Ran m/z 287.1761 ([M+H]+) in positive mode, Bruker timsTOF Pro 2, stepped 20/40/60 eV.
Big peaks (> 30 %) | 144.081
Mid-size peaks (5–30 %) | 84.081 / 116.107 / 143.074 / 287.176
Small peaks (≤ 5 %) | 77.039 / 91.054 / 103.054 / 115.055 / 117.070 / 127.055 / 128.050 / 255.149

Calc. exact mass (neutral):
286.1681
Composition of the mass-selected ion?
C17H23N2O2+
Fragment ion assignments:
144.081 C10H10N+, 143.074 C10H9N+, 128.050 C9H6N+, 116.107 C6H14NO+, 84.081 C5H10N+
Fragment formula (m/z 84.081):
C5H10N+
Product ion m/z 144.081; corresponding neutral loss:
C7H13NO2
Characteristic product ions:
84.081 = tetrahydropyridinium (piperidine type), 77.039 = phenyl
Formula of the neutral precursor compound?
C17H22N2O2
Equivalents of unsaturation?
8
What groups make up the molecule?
amide; methoxy; benzene ring; indole; piperidine
Molecule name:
1-(3-methoxypiperidin-1-yl)-2-(1-methyl-1H-indol-3-yl)ethan-1-one
Structure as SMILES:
COC1CCCN(C(=O)Cc2cn(C)c3ccccc23)C1
